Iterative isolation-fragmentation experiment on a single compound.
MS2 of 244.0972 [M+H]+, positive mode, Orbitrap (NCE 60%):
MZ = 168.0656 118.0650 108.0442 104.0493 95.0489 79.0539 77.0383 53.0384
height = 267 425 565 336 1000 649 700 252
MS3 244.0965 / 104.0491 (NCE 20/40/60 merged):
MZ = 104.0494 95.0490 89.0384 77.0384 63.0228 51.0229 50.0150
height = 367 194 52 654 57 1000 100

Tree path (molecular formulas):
C14H14NO3+, minus C7H8O3 gives C7H6N+
Question: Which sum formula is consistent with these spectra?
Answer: C14H13NO3
Question: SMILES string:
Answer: Cc1cc(=O)n(-c2ccccc2)c(C)c1C(=O)O
